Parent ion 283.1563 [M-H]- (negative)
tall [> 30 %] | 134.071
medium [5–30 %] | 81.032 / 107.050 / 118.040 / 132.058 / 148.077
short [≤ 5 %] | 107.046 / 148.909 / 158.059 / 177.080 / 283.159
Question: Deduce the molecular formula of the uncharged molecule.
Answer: C16H20N4O
Question: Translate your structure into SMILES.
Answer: c1(C)ccc(C(=O)N2CCCCC2c2nc[nH]n2)c(C)c1
Question: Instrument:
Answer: Bruker timsTOF Pro 2
Question: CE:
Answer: 40 eV
Question: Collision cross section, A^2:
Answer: 171.6
